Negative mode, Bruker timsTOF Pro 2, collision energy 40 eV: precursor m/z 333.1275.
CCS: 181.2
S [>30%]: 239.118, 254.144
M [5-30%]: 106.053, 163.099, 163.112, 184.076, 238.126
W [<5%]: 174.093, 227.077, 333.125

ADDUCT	[M-H]-
NEUTRAL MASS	334.1351
FORMULA	C17H22N2O3S
FRAGMENTS	163.112 C11H15O-
SMILES	COc1cc(C)c(S(=O)(=O)Nc2ncccc2C)cc1C(C)C
